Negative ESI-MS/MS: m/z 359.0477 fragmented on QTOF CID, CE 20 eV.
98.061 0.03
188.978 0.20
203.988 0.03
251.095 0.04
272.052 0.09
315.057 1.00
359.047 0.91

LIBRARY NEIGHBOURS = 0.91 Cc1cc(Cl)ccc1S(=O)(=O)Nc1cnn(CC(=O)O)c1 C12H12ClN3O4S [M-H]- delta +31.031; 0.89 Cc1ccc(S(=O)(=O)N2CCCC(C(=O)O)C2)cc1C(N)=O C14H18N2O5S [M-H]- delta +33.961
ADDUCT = [M-H]-
FORMULA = C14H17ClN2O5S
SMILES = Cc1c(Cl)cc(C(=O)O)cc1S(=O)(=O)N1CCCC(C(N)=O)C1
NAME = 3-[(3-carbamoylpiperidin-1-yl)sulfonyl]-5-chloro-4-methylbenzoic acid
